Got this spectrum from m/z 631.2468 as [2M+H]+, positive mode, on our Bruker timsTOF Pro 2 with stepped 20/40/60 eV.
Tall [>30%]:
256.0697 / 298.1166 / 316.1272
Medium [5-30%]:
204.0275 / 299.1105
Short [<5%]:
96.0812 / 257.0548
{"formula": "C14H16F3N3O2", "precursor_ion": "C28H33F6N6O4+", "fragments": "316.1272 C14H17F3N3O2+, 298.1166 C14H15F3N3O+, 256.0697 C11H9F3N3O+", "smiles": "NC12CCC1CN(C(=O)c1cccn(CC(F)(F)F)c1=O)C2"}
